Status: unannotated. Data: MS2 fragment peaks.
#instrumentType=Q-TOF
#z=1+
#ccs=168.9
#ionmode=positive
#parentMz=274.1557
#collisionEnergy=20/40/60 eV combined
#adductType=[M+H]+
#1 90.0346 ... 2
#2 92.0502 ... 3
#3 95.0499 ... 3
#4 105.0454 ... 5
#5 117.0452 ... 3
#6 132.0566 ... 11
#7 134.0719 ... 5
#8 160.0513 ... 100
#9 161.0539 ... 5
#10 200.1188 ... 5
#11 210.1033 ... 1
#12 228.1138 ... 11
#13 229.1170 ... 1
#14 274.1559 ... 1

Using [M+H]+, the arithmetic 274.1557 - 1.0073 gives 273.1484 Da for M.
10 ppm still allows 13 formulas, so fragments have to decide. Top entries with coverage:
C8H19N9S 0.0 ppm, 83%
C12H20FN3O3 -1.6 ppm, 90%
C15H19N3O2 +2.6 ppm, 95%
C13H24NO3P -3.5 ppm, 94%
C14H24ClNO2 -4.1 ppm, 92%
Fragment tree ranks C15H19N3O2 first (+2.6 ppm, RDBE 8).
Diagnostic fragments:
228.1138 C13H14N3O+, loss of ethanol (C2H6O)
200.1188 C12H14N3+, loss of C3H6O2
160.0513 C8H6N3O+, loss of C7H14O
134.0719 C7H8N3+, loss of C8H12O2
132.0566 C7H6N3+, loss of C8H14O2
Candidate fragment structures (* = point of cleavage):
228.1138 *C1(C(=O)Nc2nc3ccccc3[nH]2)CCCC1
160.0513 *C(=O)Nc1nc2ccccc2[nH]1
134.0719 *Nc1nc2ccccc2[nH]1
132.0566 *Nc1nc2ccccc2[nH]1
Structure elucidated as CCOC1(C(=O)Nc2nc3ccccc3[nH]2)CCCC1; its formula is C15H19N3O2.
